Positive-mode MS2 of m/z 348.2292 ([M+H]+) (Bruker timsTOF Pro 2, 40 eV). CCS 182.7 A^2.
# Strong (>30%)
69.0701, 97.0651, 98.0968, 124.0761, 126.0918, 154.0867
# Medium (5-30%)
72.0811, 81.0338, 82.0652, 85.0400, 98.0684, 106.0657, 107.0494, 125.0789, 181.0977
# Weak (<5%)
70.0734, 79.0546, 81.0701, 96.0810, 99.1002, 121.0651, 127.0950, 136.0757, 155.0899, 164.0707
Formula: C19H29N3O3
Smiles: Cc1ccc(C(CNC(=O)CNC(=O)C2CCCC2)N2CCCC2)o1
